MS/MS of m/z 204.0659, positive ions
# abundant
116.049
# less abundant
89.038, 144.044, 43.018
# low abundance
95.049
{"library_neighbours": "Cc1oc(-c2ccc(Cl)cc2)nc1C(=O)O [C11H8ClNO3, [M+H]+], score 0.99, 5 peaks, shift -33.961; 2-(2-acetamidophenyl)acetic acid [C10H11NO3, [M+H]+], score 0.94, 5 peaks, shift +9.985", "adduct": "[M+H]+", "formula": "C11H9NO3", "smiles": "Cc1oc(-c2ccccc2)nc1C(=O)O", "instrument": "Orbitrap ID-X", "collision_energy": "NCE 60"}
